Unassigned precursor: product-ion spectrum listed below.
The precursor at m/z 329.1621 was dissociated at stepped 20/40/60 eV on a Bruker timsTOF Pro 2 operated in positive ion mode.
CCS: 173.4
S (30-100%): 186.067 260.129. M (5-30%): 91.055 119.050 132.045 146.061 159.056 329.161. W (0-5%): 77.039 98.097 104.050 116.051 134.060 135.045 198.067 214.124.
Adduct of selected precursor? [M+H]+
Formula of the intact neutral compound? C17H20N4O3
Substructures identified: carboxylic acid; amide; benzene ring; piperidine
Molecular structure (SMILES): CC1(C(=O)O)CCCN(C(=O)c2ccccc2Cn2cncn2)C1
